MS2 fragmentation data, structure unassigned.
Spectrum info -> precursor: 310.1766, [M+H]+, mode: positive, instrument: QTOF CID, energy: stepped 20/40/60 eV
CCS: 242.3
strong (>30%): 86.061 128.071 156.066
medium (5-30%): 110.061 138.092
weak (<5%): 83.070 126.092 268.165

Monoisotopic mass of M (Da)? 309.1689
Formula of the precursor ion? C15H24N3O4+
Fragment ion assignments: 156.066 C7H10NO3+, 138.092 C8H12NO+, 128.071 C6H10NO2+, 126.092 C7H12NO+, 110.061 C6H8NO+, 86.061 C4H8NO+
Which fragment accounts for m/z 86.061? C4H8NO+
If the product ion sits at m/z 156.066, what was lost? C8H14N2O
So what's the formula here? C15H23N3O4
double_bond_equivalents: 6
Substructure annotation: amide; morpholine
Canonical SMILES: CCc1noc(CC)c1CNC(=O)C1COCCN1C(C)=O
